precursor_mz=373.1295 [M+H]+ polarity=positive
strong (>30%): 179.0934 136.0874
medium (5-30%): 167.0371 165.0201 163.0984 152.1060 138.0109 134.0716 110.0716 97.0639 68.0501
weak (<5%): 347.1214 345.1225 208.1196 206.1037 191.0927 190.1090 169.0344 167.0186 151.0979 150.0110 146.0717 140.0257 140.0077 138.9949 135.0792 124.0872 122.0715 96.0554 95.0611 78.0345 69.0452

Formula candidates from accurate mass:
C21H24O2S2 (+1.2 ppm), C16H17ClN8O (+2.3 ppm), C9H21F5N6S2 (+8.9 ppm); 118 CHNOPSFCl formulas within 10 ppm
Deduce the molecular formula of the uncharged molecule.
C16H17ClN8O
Count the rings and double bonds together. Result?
12
Assigned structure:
Cc1nc2n(n1)CC(NC(=O)Cn1nnc(-c3ccc(Cl)cc3)n1)CC2
MS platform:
Bruker timsTOF Pro 2
Collision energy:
40 eV
CCS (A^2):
182.8
